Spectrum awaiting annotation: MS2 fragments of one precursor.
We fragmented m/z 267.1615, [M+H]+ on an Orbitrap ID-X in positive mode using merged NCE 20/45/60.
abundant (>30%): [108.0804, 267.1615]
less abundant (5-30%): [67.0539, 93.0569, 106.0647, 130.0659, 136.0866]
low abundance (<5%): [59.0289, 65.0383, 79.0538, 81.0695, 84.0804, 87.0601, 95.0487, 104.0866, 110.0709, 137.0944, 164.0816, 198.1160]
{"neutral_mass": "266.1543", "precursor_ion": "C13H20FN4O+", "fragments": "136.0866 C7H10N3+, 108.0804 C7H10N+, 67.0539 C5H7+", "formula": "C13H19FN4O", "groups": "amide; pyrrolidine", "smiles": "Cn1nnc2c1CC(C(=O)N1CCCC1CF)CC2"}
